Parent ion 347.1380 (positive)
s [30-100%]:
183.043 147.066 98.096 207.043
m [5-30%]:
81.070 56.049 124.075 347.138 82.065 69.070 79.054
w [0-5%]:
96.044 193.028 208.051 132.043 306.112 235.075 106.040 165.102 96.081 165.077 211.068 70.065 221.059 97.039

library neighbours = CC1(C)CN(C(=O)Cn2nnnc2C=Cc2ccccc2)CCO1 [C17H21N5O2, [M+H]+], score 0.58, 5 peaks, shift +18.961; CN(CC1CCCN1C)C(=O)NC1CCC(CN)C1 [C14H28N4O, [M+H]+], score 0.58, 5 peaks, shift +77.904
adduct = [M+H]+
candidate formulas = C15H19N6O2P (0.0 ppm), C16H19ClN6O (-0.5 ppm), C15H23ClN2O5 (+3.4 ppm); 40 CHNOPSFCl formulas within 5 ppm
formula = C16H19ClN6O
smiles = c12cc[nH]c1nc(Cl)nc2N(C)C1CN(C(=O)CC#N)CCC1C
instrument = Orbitrap ID-X
collision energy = 60% (normalized)
